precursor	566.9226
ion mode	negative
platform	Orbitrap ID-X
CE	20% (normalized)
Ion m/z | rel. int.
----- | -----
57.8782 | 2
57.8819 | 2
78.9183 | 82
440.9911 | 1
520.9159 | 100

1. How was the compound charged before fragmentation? [M+HCOO]-
2. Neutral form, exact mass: 521.9248
3. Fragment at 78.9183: Br-
4. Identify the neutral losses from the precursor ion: CH2O2 (formic acid from the adduct) to 520.9159
5. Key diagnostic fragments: 78.9183 = bromide
6. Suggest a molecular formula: C20H16Br2N2O3S
7. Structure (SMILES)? c1c(C(=O)Nc2ccc(Br)cc2)ccc(Br)c1S(=O)(=O)NCc1ccccc1
8. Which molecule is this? RS-1
